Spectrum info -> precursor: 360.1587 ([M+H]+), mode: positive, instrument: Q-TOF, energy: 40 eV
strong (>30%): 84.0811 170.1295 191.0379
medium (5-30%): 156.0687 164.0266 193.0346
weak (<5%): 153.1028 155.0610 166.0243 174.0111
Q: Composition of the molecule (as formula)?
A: C18H22ClN5O
Q: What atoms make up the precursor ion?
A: C18H23ClN5O+
Q: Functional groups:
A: tertiary amine, urea, benzene ring, piperidine, pyrazole, aryl chloride
Q: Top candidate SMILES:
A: C1CN(C2CCCN(Cc3c[nH]nc3-c3cccc(Cl)c3)C2)C(=O)N1
